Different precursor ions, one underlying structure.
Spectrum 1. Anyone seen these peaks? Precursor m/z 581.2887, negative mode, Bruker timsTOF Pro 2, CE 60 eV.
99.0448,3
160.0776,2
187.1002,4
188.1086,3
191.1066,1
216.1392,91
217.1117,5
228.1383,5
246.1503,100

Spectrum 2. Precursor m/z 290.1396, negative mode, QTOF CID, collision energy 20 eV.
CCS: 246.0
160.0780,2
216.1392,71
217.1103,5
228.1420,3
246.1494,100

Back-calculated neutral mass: 291.1480 from 581.2887 as [2M-H]-; 291.1469 from 290.1396 as [M-H]-.
Neutral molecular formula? C16H21NO4. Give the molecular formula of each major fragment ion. from the [M-H]- precursor, 246.1494 C15H20NO2-, 217.1103 C13H15NO2-, 216.1392 C14H18NO-. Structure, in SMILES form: CCC(NC(=O)C1CCCOC1)(C(=O)O)c1ccccc1.
